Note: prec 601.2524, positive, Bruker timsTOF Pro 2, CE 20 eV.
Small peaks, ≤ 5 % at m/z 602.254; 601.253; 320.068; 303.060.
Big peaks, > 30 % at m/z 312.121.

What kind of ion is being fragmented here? [2M+Na]+. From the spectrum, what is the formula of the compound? C16H19NO4. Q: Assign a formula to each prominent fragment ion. 312.121 C16H19NNaO4+.
